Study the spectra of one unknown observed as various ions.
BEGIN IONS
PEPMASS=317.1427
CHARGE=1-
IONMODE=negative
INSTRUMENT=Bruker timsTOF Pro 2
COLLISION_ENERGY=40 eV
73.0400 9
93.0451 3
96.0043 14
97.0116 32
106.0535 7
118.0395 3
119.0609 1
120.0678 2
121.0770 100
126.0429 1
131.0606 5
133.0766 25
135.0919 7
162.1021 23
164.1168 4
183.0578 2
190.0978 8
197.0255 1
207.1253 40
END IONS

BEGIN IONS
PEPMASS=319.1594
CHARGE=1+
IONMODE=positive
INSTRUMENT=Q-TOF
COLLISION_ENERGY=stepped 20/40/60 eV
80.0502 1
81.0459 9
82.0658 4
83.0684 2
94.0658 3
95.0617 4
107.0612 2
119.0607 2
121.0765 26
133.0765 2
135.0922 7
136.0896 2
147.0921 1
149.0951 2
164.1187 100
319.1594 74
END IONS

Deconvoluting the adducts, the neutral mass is 318.1500 from 317.1427 as [M-H]-, 318.1521 from 319.1594 as [M+H]+.
formula: C16H22N4OS
fragments: from the [M-H]- precursor, 207.1253 C10H15N4O-; 162.1021 C9H12N3-; 133.0766 C8H9N2-; 121.0770 C7H9N2-; 97.0116 C5H5S-
smiles: O=C(CN1CCCC(c2ccn[nH]2)C1)NCCc1cccs1
